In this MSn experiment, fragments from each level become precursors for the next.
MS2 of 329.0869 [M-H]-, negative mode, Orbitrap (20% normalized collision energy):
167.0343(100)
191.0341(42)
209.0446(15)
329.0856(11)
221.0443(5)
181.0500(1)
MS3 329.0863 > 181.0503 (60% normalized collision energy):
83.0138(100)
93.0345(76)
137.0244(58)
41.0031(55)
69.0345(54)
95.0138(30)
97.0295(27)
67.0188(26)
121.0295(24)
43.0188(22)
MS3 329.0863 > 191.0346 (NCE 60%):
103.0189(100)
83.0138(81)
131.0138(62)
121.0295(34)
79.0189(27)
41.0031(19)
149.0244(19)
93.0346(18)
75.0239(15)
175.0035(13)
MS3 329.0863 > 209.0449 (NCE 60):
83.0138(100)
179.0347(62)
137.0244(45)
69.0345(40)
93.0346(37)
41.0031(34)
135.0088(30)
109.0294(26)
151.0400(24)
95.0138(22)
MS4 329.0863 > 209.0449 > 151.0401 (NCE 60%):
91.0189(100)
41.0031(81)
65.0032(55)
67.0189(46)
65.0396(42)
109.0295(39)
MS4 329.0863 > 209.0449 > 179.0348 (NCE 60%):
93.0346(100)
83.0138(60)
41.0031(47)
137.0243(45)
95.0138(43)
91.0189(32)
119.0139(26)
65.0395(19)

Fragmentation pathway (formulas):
C14H17O9- -(C5H8O5)-> C9H9O4-
C14H17O9- -(C4H10O5)-> C10H7O4-
C14H17O9- -(C4H8O4)-> C10H9O5- -(C2H2O2)-> C8H7O3-
C14H17O9- -(C4H8O4)-> C10H9O5- -(CH2O)-> C9H7O4-
1. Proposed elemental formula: C14H18O9
2. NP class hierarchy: Polyketides; Phloroglucinols; Acyl phloroglucinols
3. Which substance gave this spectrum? Phloracetophenone 4'-O-glucoside
4. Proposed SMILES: CC(=O)c1c(O)cc(OC2OC(CO)C(O)C(O)C2O)cc1O
